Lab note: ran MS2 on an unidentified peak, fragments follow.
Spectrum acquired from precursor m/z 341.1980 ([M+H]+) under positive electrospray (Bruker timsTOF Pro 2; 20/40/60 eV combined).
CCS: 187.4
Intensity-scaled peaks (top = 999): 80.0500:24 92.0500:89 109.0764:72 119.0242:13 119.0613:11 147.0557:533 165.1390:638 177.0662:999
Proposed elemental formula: C19H24N4O2. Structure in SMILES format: CC(C)CN(Cc1ccccn1)C(=O)Nc1cnc2c(c1)COCC2.
